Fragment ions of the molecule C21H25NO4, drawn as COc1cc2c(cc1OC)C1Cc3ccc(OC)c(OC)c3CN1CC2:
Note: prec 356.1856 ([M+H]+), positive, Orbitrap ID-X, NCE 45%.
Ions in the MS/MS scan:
tall, over 30%: 192.1017
medium, 5 to 30%: 150.0673, 165.0908
short, up to 5%: 176.0706, 177.0784, 190.0861
